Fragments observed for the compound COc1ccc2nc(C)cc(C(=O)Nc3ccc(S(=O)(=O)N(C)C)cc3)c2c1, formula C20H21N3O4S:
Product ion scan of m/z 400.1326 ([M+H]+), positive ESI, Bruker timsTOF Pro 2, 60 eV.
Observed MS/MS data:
142.0655[15] (C10H8N+)
143.0737[25] (C10H9N+)
158.0608[37] (C10H8NO+)
171.0687[63]
172.0762[72] (C11H10NO+)
173.0843[100] (C11H11NO+)
218.0972[14]
233.1076[19] (C16H13N2+)
234.1140[12]
235.0873[29]
248.0954[16]
249.1019[11] (C16H13N2O+)
261.1030[20] (C17H13N2O+)
262.1093[20]
263.1179[30] (C17H15N2O+)
291.1136[67] (C18H15N2O2+)
CCS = 197.2
